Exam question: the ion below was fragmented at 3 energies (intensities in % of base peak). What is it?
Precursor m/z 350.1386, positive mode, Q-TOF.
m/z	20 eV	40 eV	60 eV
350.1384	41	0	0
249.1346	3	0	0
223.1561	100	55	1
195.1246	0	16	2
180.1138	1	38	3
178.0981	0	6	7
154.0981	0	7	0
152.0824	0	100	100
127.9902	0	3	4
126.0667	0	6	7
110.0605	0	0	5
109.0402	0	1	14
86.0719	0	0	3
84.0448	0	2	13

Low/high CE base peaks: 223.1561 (C11H19N4O+) / 152.0824 (C7H10N3O+).
Precursor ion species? [M+H]+. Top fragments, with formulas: 223.1561 C11H19N4O+, 195.1246 C9H15N4O+, 180.1138 C9H14N3O+, 152.0824 C7H10N3O+, 109.0402 C5H5N2O+, 84.0448 C4H6NO+. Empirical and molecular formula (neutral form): C16H20ClN5O2. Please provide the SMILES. CCOc1cc(C)nc(N2CCN(C(=O)c3cc(Cl)c[nH]3)CC2)n1.
